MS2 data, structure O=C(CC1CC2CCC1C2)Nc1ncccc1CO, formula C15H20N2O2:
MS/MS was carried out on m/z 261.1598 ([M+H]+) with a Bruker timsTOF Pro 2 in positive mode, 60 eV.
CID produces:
67.0548=6; 78.0342=6; 79.0548=2; 80.0500=100; 81.0703=2; 90.0345=4; 92.0375=5; 95.0861=7; 105.0451=2; 107.0608=47
